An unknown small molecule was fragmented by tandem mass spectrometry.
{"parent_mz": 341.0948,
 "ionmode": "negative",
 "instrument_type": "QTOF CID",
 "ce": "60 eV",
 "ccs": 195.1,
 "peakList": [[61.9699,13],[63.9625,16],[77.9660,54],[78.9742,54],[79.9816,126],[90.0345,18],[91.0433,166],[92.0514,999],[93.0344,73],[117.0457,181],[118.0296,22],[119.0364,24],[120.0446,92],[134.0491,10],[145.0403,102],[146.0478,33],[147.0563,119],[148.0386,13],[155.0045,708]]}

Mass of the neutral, [M-H]- basis: 341.0948 + 1.0073 = 342.1021 Da
10 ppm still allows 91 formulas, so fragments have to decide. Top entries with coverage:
C11H15FN8O2S -0.6 ppm, 100%
C12H19N6O2PS -2.1 ppm, 100%
C14H20ClN4O2P +2.4 ppm, 97%
C18H18N2O3S -5.1 ppm, 100%
Candidate C18H18N2O3S preferred (-5.1 ppm, RDBE 11); candidates such as C11H15FN8O2S achieve the same coverage only with more heteroatom kinds.
What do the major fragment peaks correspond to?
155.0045 C6H5NO2S-, loss of C12H12NO
120.0446 C7H6NO-, loss of C11H11NO2S
93.0344 C6H5O-, loss of C12H12N2O2S
92.0514 C6H6N-, loss of C12H11NO3S
91.0433 C6H5N-, loss of C12H12NO3S
79.9816 H2NO2S-, loss of C18H15NO
78.9742 HNO2S-, loss of C18H16NO
Structural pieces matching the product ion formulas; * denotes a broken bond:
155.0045 *c1ccc(S(N)(=O)=O)cc1
120.0446 *NC(=O)c1ccc(*)cc1
79.9816 *S(N)(=O)=O
78.9742 *S(N)(=O)=O
These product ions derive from NS(=O)(=O)c1ccc(C(=O)NC2C3CCc4ccccc4C32)cc1, molecular formula C18H18N2O3S.
